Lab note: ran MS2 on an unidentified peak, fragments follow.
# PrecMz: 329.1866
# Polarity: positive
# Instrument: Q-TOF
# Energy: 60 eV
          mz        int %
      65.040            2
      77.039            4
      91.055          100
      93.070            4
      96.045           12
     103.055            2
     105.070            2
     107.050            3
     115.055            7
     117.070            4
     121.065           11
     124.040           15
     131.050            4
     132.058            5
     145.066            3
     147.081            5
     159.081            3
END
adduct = [M+H]+
formula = C19H24N2O3
smiles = O=C(Cc1cc(C)on1)N1CC(C)CCC1c1ccccc1OC
name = 1-[2-(2-methoxyphenyl)-5-methylpiperidin-1-yl]-2-(5-methyl-1,2-oxazol-3-yl)ethan-1-one
